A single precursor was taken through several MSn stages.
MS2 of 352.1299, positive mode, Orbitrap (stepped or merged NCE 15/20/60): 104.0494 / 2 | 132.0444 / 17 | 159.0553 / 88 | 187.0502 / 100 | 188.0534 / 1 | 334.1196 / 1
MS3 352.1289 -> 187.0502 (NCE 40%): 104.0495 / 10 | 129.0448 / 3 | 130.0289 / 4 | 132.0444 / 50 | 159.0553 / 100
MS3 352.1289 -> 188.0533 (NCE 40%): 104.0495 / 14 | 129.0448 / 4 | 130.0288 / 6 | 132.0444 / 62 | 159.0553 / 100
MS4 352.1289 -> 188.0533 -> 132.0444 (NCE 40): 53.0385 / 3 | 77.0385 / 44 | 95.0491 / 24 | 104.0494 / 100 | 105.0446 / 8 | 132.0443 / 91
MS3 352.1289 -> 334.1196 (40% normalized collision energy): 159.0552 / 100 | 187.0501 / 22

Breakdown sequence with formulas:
C19H18N3O4+ -(C9H11NO2)-> C10H7N2O2+
C19H18N3O4+ -(H2O)-> C19H16N3O3+
Fragmented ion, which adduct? [M+H]+. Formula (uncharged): C19H17N3O4. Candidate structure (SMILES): O=C(Cn1ncc2ccccc2c1=O)NC(Cc1ccccc1)C(=O)O.
